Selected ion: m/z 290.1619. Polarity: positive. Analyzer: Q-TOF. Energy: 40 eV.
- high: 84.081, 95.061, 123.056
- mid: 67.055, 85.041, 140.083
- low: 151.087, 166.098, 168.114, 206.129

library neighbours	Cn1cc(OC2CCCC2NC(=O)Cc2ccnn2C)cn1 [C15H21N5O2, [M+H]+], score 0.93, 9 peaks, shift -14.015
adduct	[M+H]+
candidate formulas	C9H22F3N5S (-0.6 ppm), C11H20FN5O3 (-1.4 ppm), C14H19N5O2 (+2.6 ppm), C14H27NOS2 (+4.2 ppm), C13H23NO6 (+7.2 ppm); 13 CHNOPSFCl formulas within 10 ppm
formula	C14H19N5O2
precursor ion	C14H20N5O2+
smiles	Cn1nccc1CC(=O)NC1CCCC1Oc1cn[nH]c1
name	2-(1-methyl-1H-pyrazol-5-yl)-N-[(1S,2R)-2-(1H-pyrazol-4-yloxy)cyclopentyl]acetamide
